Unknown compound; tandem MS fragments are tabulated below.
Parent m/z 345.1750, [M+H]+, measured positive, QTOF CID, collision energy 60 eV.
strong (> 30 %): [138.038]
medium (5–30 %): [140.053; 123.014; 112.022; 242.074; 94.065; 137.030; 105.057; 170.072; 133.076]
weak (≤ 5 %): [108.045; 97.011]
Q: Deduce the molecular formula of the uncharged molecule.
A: C18H24N4OS
Q: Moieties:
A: amide, pyridine, piperidine, thiazole
Q: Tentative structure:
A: Cc1csc(CCCNc2ncccc2C(=O)N2CCCCC2)n1
